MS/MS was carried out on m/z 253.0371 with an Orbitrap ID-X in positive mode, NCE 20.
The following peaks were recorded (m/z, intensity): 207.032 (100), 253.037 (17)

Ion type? [M+H]+
Neutral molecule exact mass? 252.0302
Which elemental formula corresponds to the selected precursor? C11H10ClN2O3+
Determine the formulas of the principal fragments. 207.032 C10H8ClN2O+
Assign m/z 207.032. C10H8ClN2O+
Mass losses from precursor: CH2O2 (formic acid (or H2O + CO)) to 207.032
Determine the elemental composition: C11H9ClN2O3
What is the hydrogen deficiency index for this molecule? 8
What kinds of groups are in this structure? carboxylic acid; lactam; benzene ring; aryl chloride
Structure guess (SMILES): O=C(O)CC1=NN(c2cccc(Cl)c2)C(=O)C1
